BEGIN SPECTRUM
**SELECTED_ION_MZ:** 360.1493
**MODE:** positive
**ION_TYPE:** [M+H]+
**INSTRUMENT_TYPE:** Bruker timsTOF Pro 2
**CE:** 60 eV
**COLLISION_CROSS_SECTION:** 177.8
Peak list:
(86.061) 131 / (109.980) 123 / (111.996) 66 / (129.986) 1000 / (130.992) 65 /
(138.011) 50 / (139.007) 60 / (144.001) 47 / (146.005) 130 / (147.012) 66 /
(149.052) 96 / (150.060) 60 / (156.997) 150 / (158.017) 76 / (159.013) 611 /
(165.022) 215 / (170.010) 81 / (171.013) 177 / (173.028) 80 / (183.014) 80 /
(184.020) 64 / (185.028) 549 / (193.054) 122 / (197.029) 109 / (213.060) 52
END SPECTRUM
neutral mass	359.1412
precursor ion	C16H24ClFN3O3+
formula	C16H23ClFN3O3
smiles	CN(C)C(=O)COCC1CN(c2ncc(Cl)cc2F)CC(C)(C)O1
